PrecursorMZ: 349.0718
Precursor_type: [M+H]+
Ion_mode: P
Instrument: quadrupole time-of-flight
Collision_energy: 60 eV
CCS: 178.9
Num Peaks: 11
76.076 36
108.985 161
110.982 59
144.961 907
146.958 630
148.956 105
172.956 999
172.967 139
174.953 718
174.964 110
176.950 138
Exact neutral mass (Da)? 348.0644
Candidate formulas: C14H18Cl2N2O4 (+0.5 ppm), C13H18ClN2O5P (+1.0 ppm), C15H10F2N4O4 (-7.1 ppm), C13H14F6O2S (+7.6 ppm); 120 CHNOPSFCl formulas within 10 ppm
State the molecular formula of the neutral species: C14H18Cl2N2O4
Unsaturation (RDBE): 6
Putative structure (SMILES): CC(CO)NC(=O)C(NC(=O)c1cc(Cl)ccc1Cl)C(C)O
